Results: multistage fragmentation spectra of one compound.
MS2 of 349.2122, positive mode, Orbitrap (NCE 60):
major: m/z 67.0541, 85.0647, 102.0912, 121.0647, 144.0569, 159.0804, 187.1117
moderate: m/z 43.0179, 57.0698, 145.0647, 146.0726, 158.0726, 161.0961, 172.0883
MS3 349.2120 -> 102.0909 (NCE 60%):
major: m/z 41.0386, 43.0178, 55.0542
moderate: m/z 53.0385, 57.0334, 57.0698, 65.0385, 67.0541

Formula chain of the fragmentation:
C19H29N2O4+ -(C14H17NO3)-> C5H12NO+
1. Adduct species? [M+H]+
2. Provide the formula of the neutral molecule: C19H28N2O4
3. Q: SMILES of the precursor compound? COc1ccc(C2(CNC(=O)NC3CCOCC3)CCOCC2)cc1
